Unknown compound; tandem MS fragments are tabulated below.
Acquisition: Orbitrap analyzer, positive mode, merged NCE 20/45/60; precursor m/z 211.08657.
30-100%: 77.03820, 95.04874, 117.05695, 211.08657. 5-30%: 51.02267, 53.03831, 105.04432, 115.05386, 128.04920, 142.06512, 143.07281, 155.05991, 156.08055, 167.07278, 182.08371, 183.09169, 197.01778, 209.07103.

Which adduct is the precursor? [M+H-H2O]+. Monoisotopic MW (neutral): 228.0899. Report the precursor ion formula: C13H11N2O+. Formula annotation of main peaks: 183.09169 C12H11N2+, 167.07278 C12H9N+, 155.05991 C10H7N2+, 105.04432 C6H5N2+, 77.03820 C6H5+. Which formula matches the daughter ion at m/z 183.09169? C12H11N2+. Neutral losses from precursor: CO (carbon monoxide) to 183.09169. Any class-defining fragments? 77.03820 = phenyl. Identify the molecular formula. C13H12N2O2. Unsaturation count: 9. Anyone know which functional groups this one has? carboxylic acid, benzene ring, pyrazole. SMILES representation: O=C(O)c1nn(-c2ccccc2)c2c1CCC2.
